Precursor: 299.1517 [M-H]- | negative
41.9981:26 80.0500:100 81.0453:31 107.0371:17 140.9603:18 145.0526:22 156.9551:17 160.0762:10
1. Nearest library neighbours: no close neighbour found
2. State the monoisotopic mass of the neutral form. 300.1586
3. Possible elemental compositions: C16H20N4O2 (+1.2 ppm), C16H28OS2 (+2.7 ppm), C11H21ClN8 (+4.0 ppm); 13 CHNOPSFCl formulas within 5 ppm
4. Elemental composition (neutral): C16H20N4O2
5. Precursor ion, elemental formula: C16H19N4O2-
6. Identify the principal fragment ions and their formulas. 160.0762 C10H10NO-; 145.0526 C7H5N4-; 81.0453 C4H5N2-; 80.0500 C5H6N-; 41.9981 CNO-
7. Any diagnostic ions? 41.9981 = cyanate
8. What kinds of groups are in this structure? amide; methoxy; aniline nitrogen; benzene ring; piperazine; pyrazole
9. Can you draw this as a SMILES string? COc1cccc(N2CCN(C(=O)c3[nH]ncc3C)CC2)c1
10. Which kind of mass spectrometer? Orbitrap ID-X
11. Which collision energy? NCE 60
